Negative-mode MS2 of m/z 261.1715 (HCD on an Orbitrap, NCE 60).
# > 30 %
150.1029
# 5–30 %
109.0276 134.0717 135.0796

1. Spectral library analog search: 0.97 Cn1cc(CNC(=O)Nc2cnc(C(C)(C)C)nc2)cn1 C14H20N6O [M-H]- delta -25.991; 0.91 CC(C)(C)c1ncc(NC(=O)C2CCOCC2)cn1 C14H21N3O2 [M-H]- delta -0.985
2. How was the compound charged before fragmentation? [M-H]-
3. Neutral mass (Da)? 262.1794
4. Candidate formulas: C14H30S2 (-0.4 ppm), C14H22N4O (-2.2 ppm), C13H26O5 (+2.9 ppm), C7H19FN10 (+3.7 ppm)
5. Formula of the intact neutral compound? C14H22N4O
6. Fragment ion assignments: 150.1029 C8H12N3-, 135.0796 C7H9N3-, 134.0717 C7H8N3-
7. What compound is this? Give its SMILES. CC1CC(NC(=O)Nc2cnc(C(C)(C)C)nc2)C1
